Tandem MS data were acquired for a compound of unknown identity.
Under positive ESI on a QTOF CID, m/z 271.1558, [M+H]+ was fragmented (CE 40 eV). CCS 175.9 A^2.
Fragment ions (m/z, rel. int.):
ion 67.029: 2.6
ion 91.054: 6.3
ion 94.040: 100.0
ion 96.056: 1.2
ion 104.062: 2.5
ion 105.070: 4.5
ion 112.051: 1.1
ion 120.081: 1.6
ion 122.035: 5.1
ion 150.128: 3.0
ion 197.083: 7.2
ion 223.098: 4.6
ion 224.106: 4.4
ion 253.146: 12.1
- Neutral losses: H2O (water) to 253.146
- Elemental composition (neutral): C15H18N4O
- Molecular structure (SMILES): CCC(C)c1ccc(NC(=O)c2nccnc2N)cc1
- Best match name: 3-amino-N-[4-(butan-2-yl)phenyl]pyrazine-2-carboxamide
